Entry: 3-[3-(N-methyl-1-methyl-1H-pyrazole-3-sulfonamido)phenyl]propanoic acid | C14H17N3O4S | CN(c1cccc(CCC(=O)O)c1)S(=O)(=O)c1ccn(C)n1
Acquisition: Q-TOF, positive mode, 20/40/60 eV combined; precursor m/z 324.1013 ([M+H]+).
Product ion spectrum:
# dominant
134.0972; 161.0843; 179.0951
# intermediate
119.0736; 120.0809; 132.0815; 160.0765; 306.0911
# minor
118.0657; 133.0886; 178.0873; 324.1014
Ion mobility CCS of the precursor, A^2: 160.9
